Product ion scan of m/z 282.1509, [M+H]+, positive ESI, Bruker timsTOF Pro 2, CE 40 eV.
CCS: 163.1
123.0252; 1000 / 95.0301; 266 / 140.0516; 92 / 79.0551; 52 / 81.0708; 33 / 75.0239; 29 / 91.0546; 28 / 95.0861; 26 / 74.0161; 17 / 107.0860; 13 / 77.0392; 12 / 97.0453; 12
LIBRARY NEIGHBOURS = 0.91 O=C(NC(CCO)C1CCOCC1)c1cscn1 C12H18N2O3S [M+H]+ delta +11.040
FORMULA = C15H20FNO3
NAME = 4-fluoro-N-[3-hydroxy-1-(oxan-4-yl)propyl]benzamide
SMILES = O=C(NC(CCO)C1CCOCC1)c1ccc(F)cc1
